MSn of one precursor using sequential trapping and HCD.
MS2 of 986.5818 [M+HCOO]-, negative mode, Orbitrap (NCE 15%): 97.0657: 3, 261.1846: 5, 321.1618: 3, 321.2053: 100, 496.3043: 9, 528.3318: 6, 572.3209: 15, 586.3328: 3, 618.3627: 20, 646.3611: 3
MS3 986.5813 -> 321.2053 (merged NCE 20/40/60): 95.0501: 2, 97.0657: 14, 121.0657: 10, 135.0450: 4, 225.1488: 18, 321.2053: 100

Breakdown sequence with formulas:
C54H84NO15- -(C35H55NO11)-> C19H29O4-
FORMULA	C53H83NO13
NAME	Seco Rapamycin ethyl ester
SMILES	CCOC(=O)C1CCCCN1C(=O)C(=O)C1(O)OC(CC(OC)C(C)=CC=CC=CC(C)CC(C)C(=O)C(OC)C(O)C(C)=CC(C)C(=O)C=CC(C)CC2CCC(O)C(OC)C2)CCC1C
